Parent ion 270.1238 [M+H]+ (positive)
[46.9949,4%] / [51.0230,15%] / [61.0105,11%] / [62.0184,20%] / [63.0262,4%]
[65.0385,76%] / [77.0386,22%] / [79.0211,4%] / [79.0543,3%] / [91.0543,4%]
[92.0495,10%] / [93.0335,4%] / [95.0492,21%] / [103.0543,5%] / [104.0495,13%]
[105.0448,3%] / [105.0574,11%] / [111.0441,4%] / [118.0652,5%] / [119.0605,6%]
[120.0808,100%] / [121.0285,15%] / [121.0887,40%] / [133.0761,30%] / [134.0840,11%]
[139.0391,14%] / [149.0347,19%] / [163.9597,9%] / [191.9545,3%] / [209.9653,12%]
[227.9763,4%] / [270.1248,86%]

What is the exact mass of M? 269.1164
Formula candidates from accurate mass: C15H15N3O2 (+0.4 ppm), C7H17ClFN7O (-0.7 ppm), C7H19N5O4S (+2.8 ppm), C9H21Cl2N5 (-3.3 ppm); 9 CHNOPSFCl formulas within 5 ppm
What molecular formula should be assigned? C15H15N3O2
Molecular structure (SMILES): CN(C)c1ccc(N=Nc2ccc(C(=O)O)cc2)cc1
Instrument: Orbitrap ID-X, MSn scans merged into one pseudo-MS2
Which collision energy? stepped or merged NCE 20/40/45/60
